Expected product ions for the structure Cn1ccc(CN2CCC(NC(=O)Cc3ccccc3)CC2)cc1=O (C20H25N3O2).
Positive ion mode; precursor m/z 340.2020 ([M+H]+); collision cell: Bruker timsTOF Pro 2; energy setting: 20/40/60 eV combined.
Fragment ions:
- big peaks [over 30%]: 94.065; 205.134; 340.202
- mid-size peaks [5 to 30%]: 91.054; 108.081; 110.061; 122.060; 123.068; 134.097; 151.087; 163.088; 177.139; 222.160
- small peaks [up to 5%]: 82.065; 136.076; 136.112; 162.092; 202.123; 203.120
